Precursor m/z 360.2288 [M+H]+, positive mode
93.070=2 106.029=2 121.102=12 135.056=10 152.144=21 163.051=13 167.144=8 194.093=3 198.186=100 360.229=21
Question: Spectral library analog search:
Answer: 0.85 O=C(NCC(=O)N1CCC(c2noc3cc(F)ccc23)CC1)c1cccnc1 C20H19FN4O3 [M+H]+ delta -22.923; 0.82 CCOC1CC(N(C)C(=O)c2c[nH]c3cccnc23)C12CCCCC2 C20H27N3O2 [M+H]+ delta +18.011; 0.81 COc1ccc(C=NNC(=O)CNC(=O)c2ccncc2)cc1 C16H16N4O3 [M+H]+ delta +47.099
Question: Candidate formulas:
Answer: C20H29N3O3 (+1.8 ppm), C19H34ClNO3 (-3.3 ppm), C14H30N7O2P (+4.6 ppm), C20H29F4N (-5.8 ppm), C13H26FN9O2 (+6.1 ppm); 28 CHNOPSFCl formulas within 10 ppm
Question: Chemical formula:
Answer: C20H29N3O3
Question: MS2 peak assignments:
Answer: 198.186 C12H24NO+; 163.051 C8H7N2O2+; 152.144 C10H18N+; 135.056 C7H7N2O+; 121.102 C9H13+
Question: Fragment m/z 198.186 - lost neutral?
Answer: C8H6N2O2
Question: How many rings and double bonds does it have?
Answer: 8
Question: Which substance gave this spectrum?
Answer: N-{3-ethoxyspiro[3.5]nonan-1-yl}-N-methyl-2-[(pyridin-3-yl)formamido]acetamide
Question: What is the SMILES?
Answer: C(=O)(NCC(=O)N(C)C1CC(OCC)C12CCCCC2)c1cccnc1
Question: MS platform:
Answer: Bruker timsTOF Pro 2
Question: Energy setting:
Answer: 20 eV
Question: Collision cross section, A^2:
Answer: 205.7
